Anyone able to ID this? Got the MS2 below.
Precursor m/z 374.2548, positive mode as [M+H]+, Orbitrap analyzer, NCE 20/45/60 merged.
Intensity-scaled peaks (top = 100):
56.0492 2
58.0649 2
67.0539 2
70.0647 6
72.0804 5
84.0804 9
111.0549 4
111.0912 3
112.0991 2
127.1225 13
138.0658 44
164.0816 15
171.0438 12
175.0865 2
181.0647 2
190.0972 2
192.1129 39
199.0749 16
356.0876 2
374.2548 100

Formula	C20H31N5O2
Groups	tertiary amine, aniline nitrogen, piperidine, piperazine, alkyne
Name	3-(4-{[4-(4-ethylpiperazin-1-yl)but-2-yn-1-yl]oxy}piperidin-1-yl)-1-methyl-1,2-dihydropyrazin-2-one
Smiles	CCN1CCN(CC#CCOC2CCN(c3nccn(C)c3=O)CC2)CC1
